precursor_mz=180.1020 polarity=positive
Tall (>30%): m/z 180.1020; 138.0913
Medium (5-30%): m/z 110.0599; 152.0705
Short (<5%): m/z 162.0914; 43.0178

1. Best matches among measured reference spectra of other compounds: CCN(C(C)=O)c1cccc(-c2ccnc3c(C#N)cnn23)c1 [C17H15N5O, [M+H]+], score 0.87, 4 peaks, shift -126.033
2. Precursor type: [M+H]+
3. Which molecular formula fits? C10H13NO2
4. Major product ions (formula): 152.0705 C8H10NO2+; 138.0913 C8H12NO+; 110.0599 C6H8NO+
5. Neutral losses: C2H4 (ethylene) to 152.0705, C2H2O (ketene) to 138.0913
6. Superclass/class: Benzene and substituted derivatives / Anilides
7. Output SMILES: CCOc1ccc(NC(C)=O)cc1
8. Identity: phenacetin
9. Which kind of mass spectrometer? Orbitrap ID-X
10. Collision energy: NCE 20
